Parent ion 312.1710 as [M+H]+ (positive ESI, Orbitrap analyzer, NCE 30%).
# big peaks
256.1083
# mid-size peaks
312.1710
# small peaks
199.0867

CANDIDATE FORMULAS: C10H23ClFN7O (+0.2 ppm), C11H21N9S (-1.1 ppm), C18H21N3O2 (+1.1 ppm), C8H22FN9OS (-4.8 ppm), C17H26ClNO2 (-4.8 ppm); 14 CHNOPSFCl formulas within 5 ppm
FORMULA: C18H21N3O2
FRAGMENTS: 256.1083 C14H14N3O2+
RDBE: 10
SMILES: Cn1c(=O)c2c(-c3ccccc3)n(C(C)(C)C)cc2n(C)c1=O
NAME: 6-tert-butyl-1,3-dimethyl-5-phenyl-1H-pyrrolo[3,4-d]pyrimidine-2,4(3H,6H)-dione
